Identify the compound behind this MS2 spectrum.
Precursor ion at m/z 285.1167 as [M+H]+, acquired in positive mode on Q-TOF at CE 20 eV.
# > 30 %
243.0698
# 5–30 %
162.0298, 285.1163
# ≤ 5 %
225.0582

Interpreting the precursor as [M+H]+ gives M = 285.1167 - 1.0073, i.e. 284.1094 Da.
My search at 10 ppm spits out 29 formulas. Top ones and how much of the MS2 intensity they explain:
C12H14F2N4O2 +3.3 ppm, 100%
C14H20O4S +4.2 ppm, 100%
C12H22F2OS2 +5.0 ppm, 100%
C7H15ClF2N8 +6.3 ppm, 100%
The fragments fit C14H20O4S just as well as C12H14F2N4O2, but the true formula is C12H14F2N4O2 (+3.3 ppm, RDBE 7).
My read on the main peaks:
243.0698 C9H9F2N4O2+, loss of propene (C3H6)
225.0582 C9H7F2N4O+, loss of C3H8O
162.0298 C7H4N3O2+, loss of C5H11F2N
Explained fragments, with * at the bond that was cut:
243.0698 *N(CC(F)F)C(=O)c1cccn2c(=O)[nH]nc12
162.0298 *C(=O)c1cccn2c(=O)[nH]nc12
Solution: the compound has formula C12H14F2N4O2 and SMILES [nH]1nc2c(C(=O)N(CC(F)F)C(C)C)cccn2c1=O.
